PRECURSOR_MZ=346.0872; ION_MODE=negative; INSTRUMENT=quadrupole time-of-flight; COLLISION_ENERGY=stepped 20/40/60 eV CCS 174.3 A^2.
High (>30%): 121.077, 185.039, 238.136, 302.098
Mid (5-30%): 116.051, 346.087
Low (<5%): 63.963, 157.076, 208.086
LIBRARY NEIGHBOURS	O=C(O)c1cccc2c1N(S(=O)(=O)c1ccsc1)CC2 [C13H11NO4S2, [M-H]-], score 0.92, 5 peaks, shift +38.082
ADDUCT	[M-H]-
FORMULA	C16H17N3O4S
SMILES	O=C(O)c1cccc2c1N(S(=O)(=O)c1cn3c(n1)CCCC3)CC2
